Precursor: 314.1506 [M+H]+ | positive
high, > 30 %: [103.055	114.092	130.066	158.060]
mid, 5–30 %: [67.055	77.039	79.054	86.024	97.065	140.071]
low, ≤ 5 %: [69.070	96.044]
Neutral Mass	313.1426
Candidate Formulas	C17H19N3O3 (+2.2 ppm), C15H16FN7 (-5.7 ppm), C9H24ClN7OS (-5.9 ppm), C10H24FN5OS2 (+8.6 ppm); 35 CHNOPSFCl formulas within 10 ppm
Formula	C17H19N3O3
Fragments	158.060 C10H8NO+, 140.071 C7H10NO2+, 130.066 C9H8N+, 114.092 C6H12NO+, 97.065 C6H9O+, 79.054 C6H7+, 77.039 C6H5+, 67.055 C5H7+
Smiles	O=C(NCc1coc(-c2ccccc2)n1)N1C2CCC1COC2
Instrument	Bruker timsTOF Pro 2
Collision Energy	40 eV
Ccs	175.2
